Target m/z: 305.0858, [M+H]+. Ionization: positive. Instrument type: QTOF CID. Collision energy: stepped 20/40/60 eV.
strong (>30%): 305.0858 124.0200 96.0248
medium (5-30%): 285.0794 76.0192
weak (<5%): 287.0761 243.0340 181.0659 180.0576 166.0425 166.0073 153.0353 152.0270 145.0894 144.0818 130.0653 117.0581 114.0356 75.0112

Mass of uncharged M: 304.0779
Formula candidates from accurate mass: C16H14ClFN2O (+2.2 ppm), C12H20Cl2F2O2 (-7.6 ppm), C13H18ClFN2OS (-8.9 ppm); 59 CHNOPSFCl formulas within 10 ppm
Which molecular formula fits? C16H14ClFN2O
Annotate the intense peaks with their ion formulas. 285.0794 C16H14ClN2O+; 180.0576 C10H11ClN+; 124.0200 C6H3FNO+; 96.0248 C5H3FN+
Observed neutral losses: FH (hydrogen fluoride) to 285.0794
Sum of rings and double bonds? 10
Assigned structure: c1ccc(F)c(C(=O)N2CCCCc3cc(Cl)ccc32)n1
Name: 7-chloro-1-(3-fluoropyridine-2-carbonyl)-2,3,4,5-tetrahydro-1H-1-benzazepine
